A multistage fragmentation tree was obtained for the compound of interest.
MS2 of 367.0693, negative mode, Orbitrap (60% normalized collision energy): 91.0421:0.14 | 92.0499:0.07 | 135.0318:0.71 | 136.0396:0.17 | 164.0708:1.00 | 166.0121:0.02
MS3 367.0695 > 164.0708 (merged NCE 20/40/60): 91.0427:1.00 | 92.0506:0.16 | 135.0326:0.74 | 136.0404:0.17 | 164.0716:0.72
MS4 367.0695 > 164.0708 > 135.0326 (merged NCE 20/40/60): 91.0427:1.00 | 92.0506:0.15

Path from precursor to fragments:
C17H17ClFN2O2S- -(C8H7ClFNS)-> C9H10NO2- -(C2H5)-> C7H5NO2-
- which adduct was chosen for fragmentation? [M+Cl]-
- What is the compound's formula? C17H17FN2O2S
- What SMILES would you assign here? c1(F)ccc(CNC(=S)Nc2ccc(C(=O)OCC)cc2)cc1
